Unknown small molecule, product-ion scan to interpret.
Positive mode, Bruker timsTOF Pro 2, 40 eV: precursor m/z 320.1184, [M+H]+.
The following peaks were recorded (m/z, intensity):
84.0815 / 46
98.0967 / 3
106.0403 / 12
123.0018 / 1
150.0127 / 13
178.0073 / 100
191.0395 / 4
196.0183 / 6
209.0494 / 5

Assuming [M+H]+, subtracting the adduct gives 320.1184 - 1.0073 = 319.1111 Da for the neutral.
Elemental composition C14H17N5O2S (+2.6 ppm, RDBE 9), picked from 53 formulas within 10 ppm.
Product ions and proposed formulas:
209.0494 C8H9N4OS+, loss of C6H9NO
196.0183 C7H6N3O2S+, loss of C7H12N2
178.0073 C7H4N3OS+, loss of C7H14N2O
150.0127 C6H4N3S+, loss of C8H14N2O2
84.0815 C5H10N+, loss of C9H8N4O2S
Candidate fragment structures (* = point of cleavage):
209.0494 *N(C)C(=O)c1csc(-c2cn[nH]c2)n1
178.0073 *C(=O)c1csc(-c2cn[nH]c2)n1
150.0127 *c1csc(-c2cn[nH]c2)n1
Name: N-methyl-N-(2-oxoazepan-3-yl)-2-(1H-pyrazol-4-yl)-1,3-thiazole-4-carboxamide; Formula: C14H17N5O2S; SMILES: n1c(C(=O)N(C)C2CCCCNC2=O)csc1-c1cn[nH]c1
